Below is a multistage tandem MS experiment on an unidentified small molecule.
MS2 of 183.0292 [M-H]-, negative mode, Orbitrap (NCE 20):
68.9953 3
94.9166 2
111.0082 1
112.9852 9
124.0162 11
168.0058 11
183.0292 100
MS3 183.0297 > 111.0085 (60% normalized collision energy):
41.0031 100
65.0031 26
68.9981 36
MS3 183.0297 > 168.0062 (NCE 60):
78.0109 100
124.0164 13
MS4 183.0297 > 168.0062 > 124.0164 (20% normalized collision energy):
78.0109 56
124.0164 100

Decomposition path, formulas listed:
C8H7O5- -(CH3)-> C7H4O5- -(CO2)-> C6H4O3-
{"formula": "C8H8O5", "class": "Benzoic acids and derivatives", "smiles": "O=C(OC)c1cc(O)c(O)c(O)c1", "name": "Methyl gallate"}
